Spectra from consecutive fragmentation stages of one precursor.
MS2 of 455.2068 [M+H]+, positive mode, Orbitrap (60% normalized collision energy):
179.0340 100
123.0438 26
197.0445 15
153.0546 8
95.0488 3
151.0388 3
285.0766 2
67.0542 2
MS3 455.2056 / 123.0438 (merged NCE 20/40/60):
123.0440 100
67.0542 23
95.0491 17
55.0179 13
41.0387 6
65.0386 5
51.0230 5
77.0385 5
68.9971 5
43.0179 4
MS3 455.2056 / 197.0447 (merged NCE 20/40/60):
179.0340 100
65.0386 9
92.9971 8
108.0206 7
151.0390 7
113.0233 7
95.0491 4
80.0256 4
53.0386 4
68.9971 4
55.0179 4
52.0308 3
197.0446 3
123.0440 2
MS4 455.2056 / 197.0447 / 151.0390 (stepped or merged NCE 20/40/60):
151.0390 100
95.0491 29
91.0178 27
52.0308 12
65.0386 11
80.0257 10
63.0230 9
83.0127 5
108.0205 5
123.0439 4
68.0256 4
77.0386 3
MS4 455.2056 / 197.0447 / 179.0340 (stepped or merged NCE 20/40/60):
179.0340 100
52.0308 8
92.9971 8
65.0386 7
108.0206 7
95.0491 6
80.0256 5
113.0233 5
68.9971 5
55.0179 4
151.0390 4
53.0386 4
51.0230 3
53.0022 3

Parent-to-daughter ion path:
C26H31O7+, minus C19H24O5 gives C7H7O2+
C26H31O7+, minus C17H22O2 gives C9H9O5+, minus CH2O2 gives C8H7O3+
C26H31O7+, minus C17H22O2 gives C9H9O5+, minus H2O gives C9H7O4+
FORMULA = C26H30O7
NP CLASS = Shikimates and Phenylpropanoids > Flavonoids
NAME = Kushenol I
SMILES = C=C(C)C(CC=C(C)C)Cc1c(O)cc(OC)c2c1OC(c1ccc(O)cc1O)C(O)C2=O
